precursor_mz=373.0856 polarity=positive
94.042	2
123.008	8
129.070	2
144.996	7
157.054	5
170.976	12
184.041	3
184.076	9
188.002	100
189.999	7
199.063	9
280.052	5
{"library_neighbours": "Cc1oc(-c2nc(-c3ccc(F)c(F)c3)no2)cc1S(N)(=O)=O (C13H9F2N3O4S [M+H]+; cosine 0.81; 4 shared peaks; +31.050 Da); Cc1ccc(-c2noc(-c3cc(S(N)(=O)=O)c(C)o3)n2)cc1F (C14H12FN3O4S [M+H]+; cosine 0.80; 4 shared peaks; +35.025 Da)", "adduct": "[M+H]+", "neutral_mass": "372.0780", "formula": "C18H16N2O5S", "fragments": "188.002 C6H6NO4S+; 184.076 C12H10NO+; 170.976 C6H3O4S+", "smiles": "c1cccc(Oc2ccc(NC(=O)c3cc(S(N)(=O)=O)c(C)o3)cc2)c1", "instrument": "Bruker timsTOF Pro 2", "collision_energy": "40 eV", "ccs": "197.8"}
